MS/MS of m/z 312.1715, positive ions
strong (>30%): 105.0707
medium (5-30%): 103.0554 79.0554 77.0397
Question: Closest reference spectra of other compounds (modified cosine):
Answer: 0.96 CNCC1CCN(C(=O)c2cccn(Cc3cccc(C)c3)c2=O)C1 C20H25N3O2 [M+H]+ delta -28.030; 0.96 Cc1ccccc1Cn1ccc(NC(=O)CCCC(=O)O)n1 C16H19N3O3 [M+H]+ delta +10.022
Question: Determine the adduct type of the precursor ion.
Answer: [M+H]+
Question: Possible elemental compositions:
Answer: C18H21N3O2 (+2.7 ppm), C8H19F2N9O2 (+4.0 ppm), C15H25ClF3N (+4.7 ppm), C13H22ClN7 (+5.5 ppm); 25 CHNOPSFCl formulas within 10 ppm
Question: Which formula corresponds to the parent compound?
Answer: C18H21N3O2
Question: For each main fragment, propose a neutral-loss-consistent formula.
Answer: 105.0707 C8H9+, 103.0554 C8H7+, 79.0554 C6H7+, 77.0397 C6H5+
Question: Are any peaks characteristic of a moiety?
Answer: 77.0397 = phenyl
Question: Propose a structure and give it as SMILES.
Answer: Cc1ccccc1CN1CCN(C(=O)c2cc[nH]c(=O)c2)CC1
Question: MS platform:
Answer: Bruker timsTOF Pro 2
Question: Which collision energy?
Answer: 40 eV
Question: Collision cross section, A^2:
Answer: 181.6
